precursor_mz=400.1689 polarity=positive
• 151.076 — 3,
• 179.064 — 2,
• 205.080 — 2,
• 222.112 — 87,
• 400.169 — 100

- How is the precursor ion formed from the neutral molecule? [M+H]+
- Neutral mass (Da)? 399.1617
- MolecularFormula: C21H25N3O3S
- Looking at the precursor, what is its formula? C21H26N3O3S+
- MS2 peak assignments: 222.112 C12H16NO3+; 151.076 C9H11O2+
- Which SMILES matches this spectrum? COc1ccc(CC(=O)NCCn2nc(C)c(-c3ccsc3)c2C)cc1OC
- Instrument: Orbitrap ID-X
- Energy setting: 20% (normalized)
